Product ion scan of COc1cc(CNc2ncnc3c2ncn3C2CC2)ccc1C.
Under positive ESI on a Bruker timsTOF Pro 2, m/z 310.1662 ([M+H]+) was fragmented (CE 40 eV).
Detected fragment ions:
77.0399 0.04 C6H5+; 91.0553 0.04 C7H7+; 103.0550 0.06 C8H7+; 105.0706 0.12 C8H9+; 120.0579 0.10; 135.0810 1.00 C9H11O+; 176.0935 0.08 C8H10N5+; 188.0936 0.04 C9H10N5+
Ion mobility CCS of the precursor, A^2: 175.9
